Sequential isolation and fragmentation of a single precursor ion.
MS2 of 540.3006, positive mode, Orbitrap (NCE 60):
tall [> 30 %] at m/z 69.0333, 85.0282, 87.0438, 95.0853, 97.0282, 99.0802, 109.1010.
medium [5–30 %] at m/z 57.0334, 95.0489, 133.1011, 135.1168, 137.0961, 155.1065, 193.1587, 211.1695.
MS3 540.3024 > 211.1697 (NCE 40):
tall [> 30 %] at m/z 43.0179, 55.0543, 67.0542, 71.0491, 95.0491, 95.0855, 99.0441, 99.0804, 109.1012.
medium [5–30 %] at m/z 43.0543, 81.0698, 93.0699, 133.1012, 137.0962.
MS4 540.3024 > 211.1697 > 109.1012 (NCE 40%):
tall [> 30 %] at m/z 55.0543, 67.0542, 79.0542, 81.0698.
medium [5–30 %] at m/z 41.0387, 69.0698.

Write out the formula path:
C24H46NO12+ -(C11H23NO10)-> C13H23O2+ -(C5H10O2)-> C8H13+
Identify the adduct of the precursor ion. [M+NH4]+
Neutral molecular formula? C24H42O12
Structural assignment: CC1CCC2(O1)C(C)(C)CC(OC1OC(COC3OCC(O)(CO)C3O)C(O)C(O)C1O)CC2(C)O
